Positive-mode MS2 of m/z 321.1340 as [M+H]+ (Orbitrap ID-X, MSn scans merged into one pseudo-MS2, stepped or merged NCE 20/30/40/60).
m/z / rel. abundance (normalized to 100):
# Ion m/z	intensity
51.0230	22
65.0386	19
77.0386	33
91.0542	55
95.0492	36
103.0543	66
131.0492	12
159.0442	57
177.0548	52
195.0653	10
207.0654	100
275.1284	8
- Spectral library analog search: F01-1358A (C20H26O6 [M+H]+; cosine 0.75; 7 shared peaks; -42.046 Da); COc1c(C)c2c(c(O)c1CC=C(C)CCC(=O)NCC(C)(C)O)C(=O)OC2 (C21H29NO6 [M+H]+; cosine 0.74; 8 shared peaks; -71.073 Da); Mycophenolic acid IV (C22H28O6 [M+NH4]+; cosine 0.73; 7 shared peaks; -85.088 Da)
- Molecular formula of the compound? C17H20O6
- Exercise: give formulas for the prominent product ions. 207.0654 C11H11O4+; 159.0442 C10H7O2+; 103.0543 C8H7+
- Number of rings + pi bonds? 8
- Classification: Isocoumarans / Isobenzofuranones
- Which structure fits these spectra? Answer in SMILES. C(C=C(C)CCC(=O)O)c1c(O)c2c(c(C)c1OC)COC2=O
- Name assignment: mycophenolic acid
- Source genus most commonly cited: Penicillium
